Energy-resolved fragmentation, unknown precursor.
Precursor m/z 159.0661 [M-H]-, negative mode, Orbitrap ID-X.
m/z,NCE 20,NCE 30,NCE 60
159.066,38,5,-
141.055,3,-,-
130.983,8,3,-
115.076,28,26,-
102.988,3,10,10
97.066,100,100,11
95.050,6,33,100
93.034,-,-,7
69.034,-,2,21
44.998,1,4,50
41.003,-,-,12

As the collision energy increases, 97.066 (C6H9O-) gives way to 95.050 (C6H7O-) as the dominant ion.
FRAGMENTS: 115.076 C6H11O2-; 97.066 C6H9O-; 95.050 C6H7O-; 69.034 C4H5O-; 44.998 CHO2-; 41.003 C2HO-
FORMULA: C7H12O4
CLASS: Fatty acids and conjugates
NAME: pimelic acid
SMILES: O=C(O)CCCCCC(=O)O
